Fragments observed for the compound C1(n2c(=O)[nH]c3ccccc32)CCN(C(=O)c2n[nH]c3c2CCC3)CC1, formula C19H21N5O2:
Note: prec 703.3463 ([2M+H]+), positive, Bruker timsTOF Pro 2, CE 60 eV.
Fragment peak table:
| m/z | rel. int. |
|---|---|
| 218.1295 | 100 |
| 352.1785 | 30 |
| 135.0552 | 20 |
| 84.0804 | 6 |
| 219.1271 | 5 |
| 164.0817 | 4 |
| 162.0897 | 3 |
| 201.1021 | 2 |
